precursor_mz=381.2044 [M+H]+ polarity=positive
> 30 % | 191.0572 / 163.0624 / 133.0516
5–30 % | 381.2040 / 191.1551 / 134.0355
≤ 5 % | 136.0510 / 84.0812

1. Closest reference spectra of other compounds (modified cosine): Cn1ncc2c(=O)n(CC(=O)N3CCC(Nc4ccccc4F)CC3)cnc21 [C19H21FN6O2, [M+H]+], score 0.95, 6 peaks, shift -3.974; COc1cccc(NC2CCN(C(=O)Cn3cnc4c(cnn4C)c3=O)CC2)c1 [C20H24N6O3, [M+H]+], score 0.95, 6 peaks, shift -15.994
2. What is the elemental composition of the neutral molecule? C20H24N6O2
3. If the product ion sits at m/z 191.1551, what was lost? C8H6N4O2
4. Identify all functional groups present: amide; aniline nitrogen; benzene ring; piperidine; pyrazole; pyrimidine
5. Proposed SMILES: Cc1cccc(NC2CCN(C(=O)Cn3cnc4c(cnn4C)c3=O)CC2)c1
6. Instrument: Bruker timsTOF Pro 2
7. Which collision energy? stepped 20/40/60 eV
8. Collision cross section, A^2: 188.6
